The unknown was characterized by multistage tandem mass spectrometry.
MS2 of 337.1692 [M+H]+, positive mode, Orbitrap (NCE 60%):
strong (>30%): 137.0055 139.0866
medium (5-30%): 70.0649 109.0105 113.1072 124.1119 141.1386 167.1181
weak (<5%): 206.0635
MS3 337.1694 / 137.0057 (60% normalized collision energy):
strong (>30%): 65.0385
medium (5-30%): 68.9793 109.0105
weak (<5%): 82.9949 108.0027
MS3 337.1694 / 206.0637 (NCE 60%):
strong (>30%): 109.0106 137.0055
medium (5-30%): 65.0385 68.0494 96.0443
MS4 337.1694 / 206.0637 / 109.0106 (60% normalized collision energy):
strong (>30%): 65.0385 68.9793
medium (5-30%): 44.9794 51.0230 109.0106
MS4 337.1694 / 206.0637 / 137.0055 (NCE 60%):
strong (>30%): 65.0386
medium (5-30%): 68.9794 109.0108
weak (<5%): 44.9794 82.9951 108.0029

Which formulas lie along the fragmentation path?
C16H25N4O2S+, minus C9H20N4O gives C7H5OS+
C16H25N4O2S+, minus C5H13N3O gives C11H12NOS+, minus C5H7NO gives C6H5S+
C16H25N4O2S+, minus C5H13N3O gives C11H12NOS+, minus C4H7N gives C7H5OS+
Formula: C16H24N4O2S
Smiles: C1CCCN1C1CCN(C(=O)CC(NC(N)=O)c2cccs2)C1
